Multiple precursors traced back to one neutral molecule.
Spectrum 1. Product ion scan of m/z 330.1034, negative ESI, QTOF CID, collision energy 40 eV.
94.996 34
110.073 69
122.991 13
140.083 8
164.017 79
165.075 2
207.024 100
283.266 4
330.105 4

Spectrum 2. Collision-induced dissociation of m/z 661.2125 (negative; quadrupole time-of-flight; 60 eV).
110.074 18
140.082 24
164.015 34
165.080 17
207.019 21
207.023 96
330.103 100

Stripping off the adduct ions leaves 331.1107 from 330.1034 as [M-H]-; 331.1099 from 661.2125 as [2M-H]-.
Molecular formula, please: C15H17N5O2S
MS2 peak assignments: from the [2M-H]- precursor, 330.103 C15H16N5O2S-, 110.074 C5H8N3-
Please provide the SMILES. Cc1nc(-c2cc(C(=O)NCc3nnc(C(C)C)[nH]3)co2)cs1
